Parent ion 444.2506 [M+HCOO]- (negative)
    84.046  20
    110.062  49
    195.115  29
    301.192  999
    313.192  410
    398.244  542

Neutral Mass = 399.2522
Formula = C23H33N3O3
Neutral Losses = CH2O2 (formic acid from the adduct) to 398.244
Smiles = O=C(NC1CN(Cc2ccccc2)CCC1CO)C1CCCN(C(=O)C2CC2)C1
Instrument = Bruker timsTOF Pro 2
Collision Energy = 40 eV
Ccs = 216.4
